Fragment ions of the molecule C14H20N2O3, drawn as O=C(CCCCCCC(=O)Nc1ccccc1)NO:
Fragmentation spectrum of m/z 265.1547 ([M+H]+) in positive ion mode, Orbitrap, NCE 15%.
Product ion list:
mz,intensity
265.1547,11
232.1334,100
172.0968,70
157.0859,8
154.0862,5
144.1019,3
139.0753,14
111.0804,3
94.0651,25
83.0854,8
69.0698,3
55.0542,5
